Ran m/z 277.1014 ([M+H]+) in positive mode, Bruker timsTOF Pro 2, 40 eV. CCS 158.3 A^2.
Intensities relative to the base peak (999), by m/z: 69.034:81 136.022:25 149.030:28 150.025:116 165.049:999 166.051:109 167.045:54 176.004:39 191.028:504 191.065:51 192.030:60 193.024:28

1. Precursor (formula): C14H17N2O2S+
2. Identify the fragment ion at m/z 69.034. C4H5O+
3. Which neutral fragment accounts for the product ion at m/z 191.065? C4H6O2
4. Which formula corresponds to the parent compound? C14H16N2O2S
5. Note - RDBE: 8
6. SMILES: CC1OCCC1C(=O)N=c1sc2ccccc2n1C
7. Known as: 2-methyl-N-(3-methyl-2,3-dihydro-1,3-benzothiazol-2-ylidene)oxolane-3-carboxamide
